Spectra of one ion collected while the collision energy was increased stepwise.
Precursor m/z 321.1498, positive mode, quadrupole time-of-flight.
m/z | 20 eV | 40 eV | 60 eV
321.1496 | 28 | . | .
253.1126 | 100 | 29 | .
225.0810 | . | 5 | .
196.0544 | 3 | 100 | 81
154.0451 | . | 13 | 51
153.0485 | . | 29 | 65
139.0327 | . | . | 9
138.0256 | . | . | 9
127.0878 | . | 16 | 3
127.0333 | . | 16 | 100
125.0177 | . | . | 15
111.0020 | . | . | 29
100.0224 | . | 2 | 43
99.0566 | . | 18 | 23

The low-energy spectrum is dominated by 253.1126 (C11H17N4OS+), the high-energy spectrum by 127.0333 (C5H7N2S+).
Q: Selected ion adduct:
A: [M+H]+
Q: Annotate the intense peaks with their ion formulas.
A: 253.1126 C11H17N4OS+; 196.0544 C8H10N3OS+; 154.0451 C6H8N3S+; 153.0485 C7H9N2S+; 127.0878 C6H11N2O+; 127.0333 C5H7N2S+; 125.0177 C5H5N2S+; 111.0020 C4H3N2S+
Q: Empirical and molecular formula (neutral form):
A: C14H20N6OS
Q: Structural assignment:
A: O=C(NCCCn1ccnc1)N1CCN(c2nccs2)CC1
Q: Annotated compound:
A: N-[3-(1H-imidazol-1-yl)propyl]-4-(1,3-thiazol-2-yl)piperazine-1-carboxamide
